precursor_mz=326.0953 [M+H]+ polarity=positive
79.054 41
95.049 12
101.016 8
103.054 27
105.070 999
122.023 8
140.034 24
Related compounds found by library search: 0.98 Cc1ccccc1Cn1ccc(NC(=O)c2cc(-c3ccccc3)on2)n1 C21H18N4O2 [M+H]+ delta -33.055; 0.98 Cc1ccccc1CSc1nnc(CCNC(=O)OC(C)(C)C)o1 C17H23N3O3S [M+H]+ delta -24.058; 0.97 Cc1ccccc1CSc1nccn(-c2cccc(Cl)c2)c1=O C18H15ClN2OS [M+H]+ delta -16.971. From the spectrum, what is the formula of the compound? C17H15N3O2S. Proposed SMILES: c1(C(=O)Nc2nccs2)cccn(Cc2ccc(C)cc2)c1=O. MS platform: Orbitrap ID-X. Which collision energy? NCE 60%.
